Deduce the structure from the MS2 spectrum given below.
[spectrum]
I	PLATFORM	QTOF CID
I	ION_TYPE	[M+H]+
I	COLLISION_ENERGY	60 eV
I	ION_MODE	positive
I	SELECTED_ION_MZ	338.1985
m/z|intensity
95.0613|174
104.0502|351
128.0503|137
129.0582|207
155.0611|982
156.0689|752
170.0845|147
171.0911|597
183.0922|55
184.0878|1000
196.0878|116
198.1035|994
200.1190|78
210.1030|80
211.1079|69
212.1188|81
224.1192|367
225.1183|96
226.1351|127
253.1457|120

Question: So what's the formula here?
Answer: C19H23N5O
Question: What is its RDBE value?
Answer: 11
Question: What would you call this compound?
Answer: N-cyclopropyl-2-[4-(2-phenylpyrimidin-4-yl)piperazin-1-yl]acetamide
Question: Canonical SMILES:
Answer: O=C(CN1CCN(c2ccnc(-c3ccccc3)n2)CC1)NC1CC1
